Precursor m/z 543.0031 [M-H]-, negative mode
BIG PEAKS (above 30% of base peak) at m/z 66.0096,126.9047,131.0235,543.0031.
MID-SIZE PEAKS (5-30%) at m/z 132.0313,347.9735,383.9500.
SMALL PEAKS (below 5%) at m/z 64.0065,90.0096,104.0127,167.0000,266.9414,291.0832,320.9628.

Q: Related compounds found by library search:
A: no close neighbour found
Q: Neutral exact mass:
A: 544.0123
Q: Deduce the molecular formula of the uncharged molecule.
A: C18H18ClIN6O4
Q: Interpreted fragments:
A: 132.0313 C5H2N5-, 131.0235 C5HN5-, 126.9047 I-
Q: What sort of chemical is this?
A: Purine nucleosides
Q: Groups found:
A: amide, alcohol, benzene ring, imidazole, pyrimidine, aryl chloride
Q: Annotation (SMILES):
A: CNC(=O)C1OC(n2cnc3c(NCc4cccc(I)c4)nc(Cl)nc32)C(O)C1O
Q: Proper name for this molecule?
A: 2-Cl-IB-Meca
Q: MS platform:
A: Orbitrap ID-X, MSn scans merged into one pseudo-MS2
Q: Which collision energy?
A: stepped or merged NCE 20/40/45/60
